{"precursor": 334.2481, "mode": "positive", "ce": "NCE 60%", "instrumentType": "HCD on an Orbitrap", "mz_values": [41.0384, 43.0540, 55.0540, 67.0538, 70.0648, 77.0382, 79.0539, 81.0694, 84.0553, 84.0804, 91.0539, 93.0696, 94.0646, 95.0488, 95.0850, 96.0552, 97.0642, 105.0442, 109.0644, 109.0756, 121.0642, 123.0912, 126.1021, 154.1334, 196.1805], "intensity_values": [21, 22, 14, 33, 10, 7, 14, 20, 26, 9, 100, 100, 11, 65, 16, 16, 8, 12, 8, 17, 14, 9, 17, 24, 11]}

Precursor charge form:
[M+H]+
What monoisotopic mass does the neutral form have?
333.2416
What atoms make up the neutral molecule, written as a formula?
C19H31N3O2
Assign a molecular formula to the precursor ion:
C19H32N3O2+
Rings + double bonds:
6
Structural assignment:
CC(C)CCn1ncc(NC(=O)C2CC23CCOCC3)c1C(C)C
